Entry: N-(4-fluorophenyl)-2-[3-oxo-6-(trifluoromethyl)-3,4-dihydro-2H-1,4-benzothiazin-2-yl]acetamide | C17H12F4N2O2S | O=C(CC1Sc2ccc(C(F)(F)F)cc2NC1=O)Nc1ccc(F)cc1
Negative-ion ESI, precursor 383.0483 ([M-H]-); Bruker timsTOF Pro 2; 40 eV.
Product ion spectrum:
Dominant, 30-100% at m/z 192.0099 [C7H5F3NS-].
Intermediate, 5-30% at m/z 172.0038 [C7H4F2NS-], 201.9949 [C8H3F3NS-], 217.9900.
Minor, 0-5% at m/z 144.9929, 228.0108.
CCS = 181.4
